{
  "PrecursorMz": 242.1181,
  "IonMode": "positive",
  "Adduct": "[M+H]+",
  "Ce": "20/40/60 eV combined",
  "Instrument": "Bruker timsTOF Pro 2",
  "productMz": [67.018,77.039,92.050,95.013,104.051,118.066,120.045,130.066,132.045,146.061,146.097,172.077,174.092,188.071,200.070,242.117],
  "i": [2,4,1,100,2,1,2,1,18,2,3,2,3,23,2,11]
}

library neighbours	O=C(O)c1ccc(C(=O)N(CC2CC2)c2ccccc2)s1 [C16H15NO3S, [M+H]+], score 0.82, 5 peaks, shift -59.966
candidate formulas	C7H17ClFN5O (+1.1 ppm), C9H21Cl2N3 (-1.8 ppm), C6H17FN5O2P (+1.8 ppm), C15H15NO2 (+2.3 ppm), C10H16ClN5 (+5.8 ppm); 13 CHNOPSFCl formulas within 10 ppm
formula	C15H15NO2
fragments	188.071 C11H10NO2+, 132.045 C8H6NO+, 95.013 C5H3O2+
groups	amide; benzene ring; furan
smiles	C=CCCc1ccccc1NC(=O)c1ccoc1
